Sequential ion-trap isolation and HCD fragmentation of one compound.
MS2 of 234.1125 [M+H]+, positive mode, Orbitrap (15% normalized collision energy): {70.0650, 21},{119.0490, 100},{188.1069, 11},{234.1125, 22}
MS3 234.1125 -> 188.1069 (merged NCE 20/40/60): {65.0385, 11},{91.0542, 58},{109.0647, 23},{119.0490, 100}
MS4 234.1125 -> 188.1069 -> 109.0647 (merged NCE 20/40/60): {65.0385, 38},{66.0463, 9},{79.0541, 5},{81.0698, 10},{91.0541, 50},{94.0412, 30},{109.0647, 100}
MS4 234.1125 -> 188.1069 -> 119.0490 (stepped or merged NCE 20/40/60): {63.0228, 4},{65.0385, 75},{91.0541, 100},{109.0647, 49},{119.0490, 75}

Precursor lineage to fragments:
C13H16NO3+ -(CH2O2)-> C12H14NO+ -(C4H7N)-> C8H7O+
FORMULA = C13H15NO3
SMILES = Cc1cccc(C(=O)N2CCCC2C(=O)O)c1
